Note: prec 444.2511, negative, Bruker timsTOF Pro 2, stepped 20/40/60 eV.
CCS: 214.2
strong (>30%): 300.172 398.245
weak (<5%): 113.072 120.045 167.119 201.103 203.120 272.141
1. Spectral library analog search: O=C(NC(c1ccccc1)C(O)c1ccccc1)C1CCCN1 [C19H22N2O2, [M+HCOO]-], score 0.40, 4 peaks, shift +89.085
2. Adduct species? [M+HCOO]-
3. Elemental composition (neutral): C23H33N3O3
4. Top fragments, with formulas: 398.245 C23H32N3O3-; 300.172 C17H22N3O2-; 203.120 C12H15N2O-; 167.119 C9H15N2O-; 120.045 C7H6NO-
5. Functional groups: amide, benzene ring, piperidine, pyrrolidine
6. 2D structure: CC(C)(C)CC(=O)N1CCCC1C(=O)NC1CCN(C(=O)c2ccccc2)CC1
